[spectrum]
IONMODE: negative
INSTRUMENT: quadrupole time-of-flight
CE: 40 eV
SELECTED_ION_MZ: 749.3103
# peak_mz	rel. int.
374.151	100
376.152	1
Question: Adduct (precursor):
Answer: [2M-H]-
Question: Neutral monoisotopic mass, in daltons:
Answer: 375.1583
Question: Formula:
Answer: C22H21N3O3
Question: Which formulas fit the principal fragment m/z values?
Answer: 374.151 C22H20N3O3-
Question: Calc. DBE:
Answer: 14
